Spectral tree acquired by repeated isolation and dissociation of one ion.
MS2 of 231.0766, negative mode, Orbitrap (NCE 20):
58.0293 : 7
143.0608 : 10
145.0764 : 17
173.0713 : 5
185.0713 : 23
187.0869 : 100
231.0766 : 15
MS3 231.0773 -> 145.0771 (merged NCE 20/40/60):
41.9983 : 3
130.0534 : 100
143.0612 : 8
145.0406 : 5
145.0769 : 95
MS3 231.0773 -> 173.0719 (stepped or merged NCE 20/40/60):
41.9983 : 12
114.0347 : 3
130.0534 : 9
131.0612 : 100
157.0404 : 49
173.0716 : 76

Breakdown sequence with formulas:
C12H11N2O3- -(C3H2O3)-> C9H9N2-
C12H11N2O3- -(C2H2O2)-> C10H9N2O-
What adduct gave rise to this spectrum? [M-H]-. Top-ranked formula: C12H12N2O3. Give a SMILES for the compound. CC(=O)Nc1cccc2c1ccn2CC(=O)O.
